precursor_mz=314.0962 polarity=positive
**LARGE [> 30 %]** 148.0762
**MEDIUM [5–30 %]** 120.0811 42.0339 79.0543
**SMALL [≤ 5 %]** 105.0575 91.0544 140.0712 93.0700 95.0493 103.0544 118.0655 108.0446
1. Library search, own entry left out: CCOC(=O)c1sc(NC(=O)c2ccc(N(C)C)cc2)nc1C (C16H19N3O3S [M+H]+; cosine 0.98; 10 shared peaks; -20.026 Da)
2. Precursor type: [M+H]+
3. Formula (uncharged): C16H15N3O2S
4. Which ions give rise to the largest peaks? 148.0762 C9H10NO+; 120.0811 C8H10N+; 105.0575 C7H7N+; 91.0544 C7H7+; 79.0543 C6H7+; 42.0339 C2H4N+
5. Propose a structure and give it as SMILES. CN(C)c1ccc(C(=O)Nc2cc(-c3cccs3)no2)cc1
6. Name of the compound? 4-(DIMETHYLAMINO)-N-[3-(THIOPHEN-2-YL)-1,2-OXAZOL-5-YL]BENZAMIDE
7. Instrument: Orbitrap ID-X
8. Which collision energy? 60% (normalized)
